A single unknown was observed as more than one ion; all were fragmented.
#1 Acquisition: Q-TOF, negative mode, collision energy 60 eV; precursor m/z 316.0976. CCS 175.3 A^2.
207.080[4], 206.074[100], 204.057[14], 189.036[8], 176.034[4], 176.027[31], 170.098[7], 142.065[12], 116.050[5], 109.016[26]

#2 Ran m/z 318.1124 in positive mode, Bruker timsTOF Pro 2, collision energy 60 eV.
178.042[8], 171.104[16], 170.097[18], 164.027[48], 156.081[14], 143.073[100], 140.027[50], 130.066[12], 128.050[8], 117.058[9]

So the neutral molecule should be 317.1049 from 316.0976 as [M-H]-, 317.1051 from 318.1124 as [M+H]+.
Proposed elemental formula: C15H16ClN5O. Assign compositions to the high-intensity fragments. from the [M+H]+ precursor, 171.104 C12H13N+, 170.097 C12H12N+, 164.027 C9H7ClN+, 143.073 C10H9N+, 140.027 C7H7ClN+. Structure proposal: O=C(Cn1cnnn1)N1CC2(CCCC2)c2cccc(Cl)c21.
